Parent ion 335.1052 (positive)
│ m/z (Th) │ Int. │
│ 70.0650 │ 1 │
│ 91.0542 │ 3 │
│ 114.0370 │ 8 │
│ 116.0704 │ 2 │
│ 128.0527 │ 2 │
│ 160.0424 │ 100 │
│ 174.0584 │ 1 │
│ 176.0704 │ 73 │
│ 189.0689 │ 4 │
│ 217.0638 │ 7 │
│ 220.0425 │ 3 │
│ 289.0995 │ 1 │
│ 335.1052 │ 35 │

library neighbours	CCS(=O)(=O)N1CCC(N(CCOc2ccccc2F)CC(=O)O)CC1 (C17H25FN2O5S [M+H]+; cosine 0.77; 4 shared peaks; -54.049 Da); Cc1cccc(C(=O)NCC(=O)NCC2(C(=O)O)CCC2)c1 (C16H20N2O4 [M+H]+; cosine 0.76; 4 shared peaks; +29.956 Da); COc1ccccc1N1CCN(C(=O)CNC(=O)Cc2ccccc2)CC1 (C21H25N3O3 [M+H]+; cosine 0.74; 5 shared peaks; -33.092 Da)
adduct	[M+H]+
formula	C16H18N2O4S
class	Organic acids and derivatives > Carboxylic acids and derivatives > Amino acids, peptides, and analogues
np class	Amino acids and Peptides / β-lactams
name	penicillin g
smiles	CC1(C)SC2C(NC(=O)Cc3ccccc3)C(=O)N2C1C(=O)O
main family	Trichocomaceae
instrument	Orbitrap ID-X
collision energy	20% (normalized)
